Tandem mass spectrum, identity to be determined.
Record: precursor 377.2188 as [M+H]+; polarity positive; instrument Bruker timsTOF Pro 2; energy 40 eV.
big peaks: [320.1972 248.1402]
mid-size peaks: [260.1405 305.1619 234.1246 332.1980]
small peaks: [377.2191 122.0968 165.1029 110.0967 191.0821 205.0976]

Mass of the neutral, [M+H]+ basis: 377.2188 - 1.0073 = 376.2115 Da
Formula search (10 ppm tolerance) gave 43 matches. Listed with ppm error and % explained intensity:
C10H30FN8O4P +0.9 ppm, 95%
C19H28N4O4 +1.2 ppm, 100%
C12H25FN10O3 +5.3 ppm, 92%
Since C19H28N4O4 explains more fragment intensity than any rival, it was chosen (+1.2 ppm, RDBE 8).
So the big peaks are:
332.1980 C18H26N3O3+, loss of formamide (or NH3 + CO) (CH3NO)
320.1972 C17H26N3O3+, loss of C2H3NO
305.1619 C15H21N4O3+, loss of C4H8O
260.1405 C14H18N3O2+, loss of C5H11NO2
248.1402 C13H18N3O2+, loss of C6H11NO2
234.1246 C12H16N3O2+, loss of C7H13NO2
122.0968 C8H12N+, loss of C11H17N3O4
The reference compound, CC1(C)COCCN1C(=O)c1cnc(C2CCN(C3CCNC3=O)CC2)o1, has the formula C19H28N4O4.
